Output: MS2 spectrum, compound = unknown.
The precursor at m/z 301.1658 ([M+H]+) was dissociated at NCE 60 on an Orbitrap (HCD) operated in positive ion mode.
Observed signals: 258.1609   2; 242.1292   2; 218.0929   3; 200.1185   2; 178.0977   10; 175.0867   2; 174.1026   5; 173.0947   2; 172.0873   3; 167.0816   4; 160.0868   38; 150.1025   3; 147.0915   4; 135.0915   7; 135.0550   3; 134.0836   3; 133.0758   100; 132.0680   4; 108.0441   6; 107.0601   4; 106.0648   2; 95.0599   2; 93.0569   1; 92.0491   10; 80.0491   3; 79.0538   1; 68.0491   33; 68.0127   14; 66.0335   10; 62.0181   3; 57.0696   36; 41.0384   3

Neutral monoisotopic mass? 300.1586. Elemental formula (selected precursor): C16H21N4O2+. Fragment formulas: 160.0868 C9H10N3+; 133.0758 C8H9N2+; 92.0491 C6H6N+; 68.0127 C3H2NO+; 57.0696 C4H9+. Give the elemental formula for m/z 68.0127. C3H2NO+. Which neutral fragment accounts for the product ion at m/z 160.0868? C7H11NO2. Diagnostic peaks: 57.0696 = butyl cation. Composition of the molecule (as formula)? C16H20N4O2. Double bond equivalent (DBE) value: 9. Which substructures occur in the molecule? amide; pyrimidine. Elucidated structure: Cc1cc(C(=O)Nc2cc(C(C)(C)C)no2)nc(C2CC2)n1.
